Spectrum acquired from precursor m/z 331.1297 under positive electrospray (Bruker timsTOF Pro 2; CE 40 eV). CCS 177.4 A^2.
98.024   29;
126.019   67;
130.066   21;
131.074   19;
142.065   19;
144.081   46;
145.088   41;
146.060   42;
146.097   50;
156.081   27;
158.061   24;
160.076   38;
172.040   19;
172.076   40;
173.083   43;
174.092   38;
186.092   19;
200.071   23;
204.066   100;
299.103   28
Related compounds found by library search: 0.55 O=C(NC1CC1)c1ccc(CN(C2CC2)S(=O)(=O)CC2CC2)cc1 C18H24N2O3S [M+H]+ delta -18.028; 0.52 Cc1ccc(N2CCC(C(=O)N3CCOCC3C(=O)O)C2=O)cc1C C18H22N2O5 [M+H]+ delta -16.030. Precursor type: [M+H]+. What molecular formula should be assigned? C17H18N2O5. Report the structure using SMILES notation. COC(=O)c1cc(C)c2c(c1)CCCN2C(=O)c1cc(OC)no1. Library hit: methyl 1-(3-methoxy-1,2-oxazole-5-carbonyl)-8-methyl-1,2,3,4-tetrahydroquinoline-6-carboxylate.
